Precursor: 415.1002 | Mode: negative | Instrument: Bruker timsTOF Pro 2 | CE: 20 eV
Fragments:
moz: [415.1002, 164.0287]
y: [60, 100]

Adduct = [M-H]-
Neutral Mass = 416.1074
Formula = C20H21ClN4O2S
Smiles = Cn1cc(-c2ncc(C(=O)NCC3(c4cccc(Cl)c4)CCOCC3)s2)cn1
